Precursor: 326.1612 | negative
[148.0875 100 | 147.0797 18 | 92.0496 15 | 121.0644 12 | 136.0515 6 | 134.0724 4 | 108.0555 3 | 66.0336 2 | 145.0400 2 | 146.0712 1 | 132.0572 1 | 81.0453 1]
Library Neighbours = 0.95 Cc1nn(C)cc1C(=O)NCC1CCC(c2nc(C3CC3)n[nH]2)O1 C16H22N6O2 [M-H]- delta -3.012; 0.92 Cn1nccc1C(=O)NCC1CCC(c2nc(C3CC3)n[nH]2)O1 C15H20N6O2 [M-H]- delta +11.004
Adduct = [M-H]-
Neutral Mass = 327.1695
Formula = C17H21N5O2
Fragments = 148.0875 C8H10N3-, 136.0515 C6H6N3O-, 92.0496 C6H6N-
Smiles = Cc1ccncc1C(=O)NCC1CCC(c2nc(C3CC3)n[nH]2)O1
Instrument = Bruker timsTOF Pro 2
Collision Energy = 60 eV
Ccs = 178.7
